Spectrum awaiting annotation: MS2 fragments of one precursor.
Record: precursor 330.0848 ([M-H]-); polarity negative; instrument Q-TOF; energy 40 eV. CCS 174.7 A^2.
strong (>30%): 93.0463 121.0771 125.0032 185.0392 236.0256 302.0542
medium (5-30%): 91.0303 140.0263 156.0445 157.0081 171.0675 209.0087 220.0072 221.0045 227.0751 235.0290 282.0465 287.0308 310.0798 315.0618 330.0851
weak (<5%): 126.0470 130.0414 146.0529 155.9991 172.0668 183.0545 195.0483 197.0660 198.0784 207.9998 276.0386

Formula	C12H15F2N5O2S
Smiles	C1CCC1n1cc(S(=O)(=O)Nc2cn(C)nc2C(F)F)cn1
